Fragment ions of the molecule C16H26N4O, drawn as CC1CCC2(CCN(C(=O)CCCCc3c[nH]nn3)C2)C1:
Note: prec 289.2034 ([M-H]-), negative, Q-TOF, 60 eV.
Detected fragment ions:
66.010	5
67.020	9
80.025	2
81.033	91
83.049	4
83.063	3
94.042	100
95.051	13
96.046	4
102.034	6
106.030	4
106.045	3
107.048	2
108.044	74
108.082	2
120.046	3
121.028	2
122.072	9
150.066	26
CCS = 170.9
